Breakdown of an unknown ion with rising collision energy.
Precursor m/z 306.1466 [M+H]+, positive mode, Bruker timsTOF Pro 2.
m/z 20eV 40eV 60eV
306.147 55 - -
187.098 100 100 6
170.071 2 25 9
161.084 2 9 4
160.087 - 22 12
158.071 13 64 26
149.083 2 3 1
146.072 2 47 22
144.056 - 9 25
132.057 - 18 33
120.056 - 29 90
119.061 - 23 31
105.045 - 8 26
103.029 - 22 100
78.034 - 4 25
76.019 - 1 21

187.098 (C10H11N4+) dominates at low energy and 103.029 (C6H3N2+) at high energy.
Question: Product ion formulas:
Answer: 187.098 C10H11N4+; 170.071 C10H8N3+; 160.087 C9H10N3+; 158.071 C9H8N3+; 146.072 C8H8N3+; 144.056 C8H6N3+; 132.057 C7H6N3+; 120.056 C6H6N3+
Question: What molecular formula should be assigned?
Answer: C16H15N7
Question: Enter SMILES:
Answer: Cc1cc2c(N3CC(Nc4ncccc4C#N)C3)nccn2n1
